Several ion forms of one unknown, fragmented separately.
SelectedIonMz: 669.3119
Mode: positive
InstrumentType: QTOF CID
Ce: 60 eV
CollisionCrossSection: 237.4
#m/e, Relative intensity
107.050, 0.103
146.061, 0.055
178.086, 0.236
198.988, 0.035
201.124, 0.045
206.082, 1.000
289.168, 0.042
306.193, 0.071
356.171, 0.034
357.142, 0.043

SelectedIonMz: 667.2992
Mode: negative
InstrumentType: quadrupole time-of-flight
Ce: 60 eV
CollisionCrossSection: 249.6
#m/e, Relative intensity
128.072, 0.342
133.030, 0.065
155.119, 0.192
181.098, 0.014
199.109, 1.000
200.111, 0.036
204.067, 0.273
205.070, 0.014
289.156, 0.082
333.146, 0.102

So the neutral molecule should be 334.1523 from 669.3119 as [2M+H]+; 334.1532 from 667.2992 as [2M-H]-.
formula	C17H22N2O5
fragments	from the [2M-H]- precursor, 333.146 C17H21N2O5-, 204.067 C11H10NO3-, 199.109 C9H15N2O3-, 155.119 C8H15N2O-, 128.072 C6H10NO2-
smiles	C(=O)(CN(C)C(=O)Cc1ccc(O)cc1)N1CCCC(C(=O)O)C1
